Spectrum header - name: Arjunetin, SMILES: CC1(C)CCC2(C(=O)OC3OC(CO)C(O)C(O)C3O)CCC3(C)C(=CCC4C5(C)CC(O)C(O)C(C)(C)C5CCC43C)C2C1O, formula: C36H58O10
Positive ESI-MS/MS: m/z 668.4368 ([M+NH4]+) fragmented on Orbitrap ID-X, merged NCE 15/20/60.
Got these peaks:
205.1589:100[C14H21O+] 407.3320:70[C29H43O+] 453.3373:63[C30H45O3+] 203.1797:53[C15H23+] 201.1638:48[C15H21+] 471.3468:48[C30H47O4+] 119.0855:47[C9H11+] 427.3578:46[C29H47O2+] 133.1012:45[C10H13+] 107.0852:43[C8H11+] 145.1011:42[C11H13+] 409.3478:41[C29H45O+] 223.1696:41[C14H23O2+] 180.0868:41 121.1009:40[C9H13+] 425.3418:40[C29H45O2+]
